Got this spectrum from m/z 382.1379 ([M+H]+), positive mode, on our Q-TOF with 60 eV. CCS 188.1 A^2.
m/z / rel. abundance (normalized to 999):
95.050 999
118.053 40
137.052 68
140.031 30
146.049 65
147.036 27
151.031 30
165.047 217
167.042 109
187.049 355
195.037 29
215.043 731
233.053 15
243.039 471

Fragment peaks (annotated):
243.039 C10H6F3N2O2+; 215.043 C9H6F3N2O+; 95.050 C6H7O+
Fragment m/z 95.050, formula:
C6H7O+
Mass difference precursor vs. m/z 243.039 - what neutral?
C8H13NO
Which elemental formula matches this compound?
C18H18F3N3O3
Calculate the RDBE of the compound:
10
Structural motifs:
amide; benzene ring; furan; imidazole; trifluoromethyl
Compound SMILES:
c12ccc(C(=O)N(CC)Cc3occc3C)cc1[nH]c(=O)n2CC(F)(F)F
